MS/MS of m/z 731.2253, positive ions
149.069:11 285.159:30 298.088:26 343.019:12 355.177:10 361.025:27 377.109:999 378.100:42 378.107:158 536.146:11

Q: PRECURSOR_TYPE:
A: [2M+Na]+
Q: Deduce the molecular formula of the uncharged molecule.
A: C17H17F3N2O3
Q: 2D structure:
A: O=C(NC(C)C(=O)N(C)Cc1ccc(C(F)(F)F)cc1)c1ccco1
Q: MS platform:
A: Bruker timsTOF Pro 2
Q: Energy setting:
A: 20/40/60 eV combined
Q: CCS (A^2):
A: 246.1
